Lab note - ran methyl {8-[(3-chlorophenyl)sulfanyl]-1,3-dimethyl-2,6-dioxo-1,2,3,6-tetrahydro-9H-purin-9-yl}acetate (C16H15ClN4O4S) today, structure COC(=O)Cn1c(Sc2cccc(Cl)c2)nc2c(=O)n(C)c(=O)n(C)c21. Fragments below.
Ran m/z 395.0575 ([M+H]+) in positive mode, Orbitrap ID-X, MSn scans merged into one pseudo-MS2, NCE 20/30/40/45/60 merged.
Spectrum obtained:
strong (>30%): 125.0151 [C7H6Cl+] 395.0573 [C16H16ClN4O4S+]
medium (5-30%): 63.0229 72.0442 89.0385 90.0463 98.9997 100.0392 109.0395 113.0708 154.9716 166.0610 223.0285 [C8H7N4O2S+] 299.0598 [C14H11N4O2S+] 300.0675 335.0361 [C14H12ClN4O2S+]
weak (<5%): 72.9839 81.0446 141.0657 214.0434
